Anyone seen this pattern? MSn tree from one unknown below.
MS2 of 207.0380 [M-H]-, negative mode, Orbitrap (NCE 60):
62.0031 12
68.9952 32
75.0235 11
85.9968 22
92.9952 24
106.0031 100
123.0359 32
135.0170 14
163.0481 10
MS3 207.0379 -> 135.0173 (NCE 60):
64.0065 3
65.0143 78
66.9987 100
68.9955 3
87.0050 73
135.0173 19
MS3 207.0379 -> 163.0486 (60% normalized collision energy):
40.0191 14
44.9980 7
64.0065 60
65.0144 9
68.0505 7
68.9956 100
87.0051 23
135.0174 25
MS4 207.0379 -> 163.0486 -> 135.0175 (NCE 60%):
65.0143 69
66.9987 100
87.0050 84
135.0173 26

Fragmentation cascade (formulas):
C7H6F3N2O2- -(C3H4O2)-> C4H2F3N2-
C7H6F3N2O2- -(CO2)-> C6H6F3N2- -(C2H4)-> C4H2F3N2-
Formula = C7H7F3N2O2
Smiles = CCn1ncc(C(=O)O)c1C(F)(F)F
